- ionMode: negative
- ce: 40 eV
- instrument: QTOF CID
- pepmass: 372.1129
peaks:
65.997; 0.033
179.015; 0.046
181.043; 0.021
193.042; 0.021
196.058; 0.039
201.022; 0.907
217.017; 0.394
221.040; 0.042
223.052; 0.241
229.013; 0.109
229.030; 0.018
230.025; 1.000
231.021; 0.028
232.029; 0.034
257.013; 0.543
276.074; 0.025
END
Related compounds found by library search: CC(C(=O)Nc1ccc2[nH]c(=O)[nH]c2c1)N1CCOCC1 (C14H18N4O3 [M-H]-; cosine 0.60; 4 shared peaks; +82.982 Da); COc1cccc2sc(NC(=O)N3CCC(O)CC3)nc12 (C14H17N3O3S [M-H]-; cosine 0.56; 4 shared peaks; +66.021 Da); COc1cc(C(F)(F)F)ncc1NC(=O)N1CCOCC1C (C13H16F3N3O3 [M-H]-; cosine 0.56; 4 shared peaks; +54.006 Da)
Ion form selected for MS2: [M-H]-
Formula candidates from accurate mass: C19H20ClN3O3 (+2.3 ppm), C14H20FN5O4S (-4.9 ppm), C19H23Cl2F2N (+7.0 ppm), C17H19ClF3N3O (+8.8 ppm); 103 CHNOPSFCl formulas within 10 ppm
Molecular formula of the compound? C19H20ClN3O3
Can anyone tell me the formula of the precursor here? C19H19ClN3O3-
For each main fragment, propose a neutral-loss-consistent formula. 257.013 C13H6ClN2O2-; 232.029 C11H7ClN3O-; 223.052 C13H7N2O2-; 217.017 C11H6ClN2O-; 201.022 C11H6ClN2-
Unsaturation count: 11
Which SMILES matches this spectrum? Cc1cc(Cl)c2c(c1)c(=O)c(C#N)cn2CC(=O)N1CC(C)OC(C)C1
